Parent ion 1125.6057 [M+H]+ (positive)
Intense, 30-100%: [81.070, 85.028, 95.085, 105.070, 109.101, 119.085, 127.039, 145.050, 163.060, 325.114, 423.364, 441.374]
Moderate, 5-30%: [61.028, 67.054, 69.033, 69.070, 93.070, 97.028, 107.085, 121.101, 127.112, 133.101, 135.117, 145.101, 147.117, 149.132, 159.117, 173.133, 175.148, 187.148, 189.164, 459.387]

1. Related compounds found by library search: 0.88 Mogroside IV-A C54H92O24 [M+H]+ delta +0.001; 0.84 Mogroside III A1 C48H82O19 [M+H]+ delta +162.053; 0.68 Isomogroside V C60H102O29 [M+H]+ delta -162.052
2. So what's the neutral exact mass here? 1124.5979
3. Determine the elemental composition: C54H92O24
4. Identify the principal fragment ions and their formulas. 325.114 C12H21O10+; 163.060 C6H11O5+; 145.050 C6H9O4+; 127.039 C6H7O3+; 85.028 C4H5O2+
5. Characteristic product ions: 69.070 = prenyl cation
6. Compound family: Steroids and steroid derivatives / Steroidal glycosides
7. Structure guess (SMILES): CC(CCC(OC1OC(CO)C(O)C(O)C1OC1OC(CO)C(O)C(O)C1O)C(C)(C)O)C1CCC2(C)C3CC=C4C(CCC(OC5OC(COC6OC(CO)C(O)C(O)C6O)C(O)C(O)C5O)C4(C)C)C3(C)C(O)CC12C
8. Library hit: Mogroside IV
9. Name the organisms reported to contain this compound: Siraitia grosvenorii, Siraitia siamensis
10. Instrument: Orbitrap ID-X, MSn scans merged into one pseudo-MS2
11. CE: merged NCE 15/20/40/60
